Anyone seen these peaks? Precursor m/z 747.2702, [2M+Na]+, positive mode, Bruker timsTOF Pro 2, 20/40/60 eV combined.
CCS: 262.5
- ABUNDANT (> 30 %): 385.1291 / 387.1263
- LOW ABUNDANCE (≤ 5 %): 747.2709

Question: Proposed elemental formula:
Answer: C19H23ClN2O3
